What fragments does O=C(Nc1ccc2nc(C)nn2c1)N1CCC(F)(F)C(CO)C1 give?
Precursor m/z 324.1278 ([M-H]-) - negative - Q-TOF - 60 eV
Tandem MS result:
30-100%: 173.047 147.067. 5-30%: 158.024 132.043 130.017 122.035 118.029 110.041 100.056 94.040 92.049 90.034 79.030 78.021 77.014. 0-5%: 146.037.
CCS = 184.1
